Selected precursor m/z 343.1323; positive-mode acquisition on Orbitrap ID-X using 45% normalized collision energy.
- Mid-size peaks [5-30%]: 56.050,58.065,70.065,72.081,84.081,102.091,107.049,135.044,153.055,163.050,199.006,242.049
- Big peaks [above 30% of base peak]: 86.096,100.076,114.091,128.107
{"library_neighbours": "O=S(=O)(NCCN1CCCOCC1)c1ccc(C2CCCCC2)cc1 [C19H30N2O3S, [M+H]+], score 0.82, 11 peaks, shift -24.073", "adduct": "[M+H]+", "formula": "C15H22N2O5S", "fragments": "128.107 C7H14NO+, 100.076 C5H10NO+, 86.096 C5H12N+", "groups": "carboxylic acid; tertiary amine; sulfonamide; benzene ring", "smiles": "N1(CCNS(=O)(=O)c2ccc(C(=O)O)cc2C)CCCOCC1"}
